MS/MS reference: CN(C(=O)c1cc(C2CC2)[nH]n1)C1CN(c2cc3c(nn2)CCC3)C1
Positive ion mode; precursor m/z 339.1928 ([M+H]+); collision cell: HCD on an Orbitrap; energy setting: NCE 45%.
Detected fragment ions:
**large (> 30 %)** 174.103
**medium (5–30 %)** 204.113 205.145
**small (≤ 5 %)** 148.087 153.066 161.071 339.193
